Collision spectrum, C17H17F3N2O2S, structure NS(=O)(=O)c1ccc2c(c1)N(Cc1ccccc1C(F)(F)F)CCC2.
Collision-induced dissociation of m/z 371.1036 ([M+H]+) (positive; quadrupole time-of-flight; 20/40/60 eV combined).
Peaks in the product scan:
strong (>30%): 159.0423 [C8H6F3+] 211.0543 212.0620 291.1237 [C17H16F3N+] 371.1039 [C17H18F3N2O2S+]
medium (5-30%): 109.0457 117.0583 130.0659 131.0734 [C9H9N+] 132.0815 290.1165 [C17H15F3N+]
weak (<5%): 146.0973 147.0931 331.0922 [C17H16FN2O2S+]
Collision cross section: 174.7
